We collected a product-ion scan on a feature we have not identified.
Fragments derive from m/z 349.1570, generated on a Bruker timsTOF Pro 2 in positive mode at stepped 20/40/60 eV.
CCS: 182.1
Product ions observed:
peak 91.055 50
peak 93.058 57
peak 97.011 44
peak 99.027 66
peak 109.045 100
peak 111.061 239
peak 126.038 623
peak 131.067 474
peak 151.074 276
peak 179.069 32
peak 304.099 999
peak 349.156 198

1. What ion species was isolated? [M+H]+
2. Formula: C16H23F3N2OS
3. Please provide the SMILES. CN(C)C(CNC(=O)C1CCCC(C(F)(F)F)C1)c1ccsc1
